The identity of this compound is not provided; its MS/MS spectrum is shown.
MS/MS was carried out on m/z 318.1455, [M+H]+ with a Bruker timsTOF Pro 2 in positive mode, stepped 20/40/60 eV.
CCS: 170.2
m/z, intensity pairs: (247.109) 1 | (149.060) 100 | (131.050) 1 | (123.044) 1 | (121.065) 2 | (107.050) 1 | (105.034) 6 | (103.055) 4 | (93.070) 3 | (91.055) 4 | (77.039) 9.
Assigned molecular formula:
C16H19N3O4
Substructures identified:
urea, benzene ring
What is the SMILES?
CCN(Cc1cccc2c1OCCO2)C(=O)Nc1cc(C)on1
